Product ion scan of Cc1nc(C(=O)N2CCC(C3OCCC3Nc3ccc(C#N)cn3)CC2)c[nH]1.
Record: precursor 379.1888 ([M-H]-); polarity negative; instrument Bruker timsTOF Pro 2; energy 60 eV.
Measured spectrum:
**intense (> 30 %)** 118.041 271.157 159.044
**moderate (5–30 %)** 243.125 91.030 132.056 241.147 117.046
**faint (≤ 5 %)** 158.072 158.036 131.061 103.030 116.025 225.115
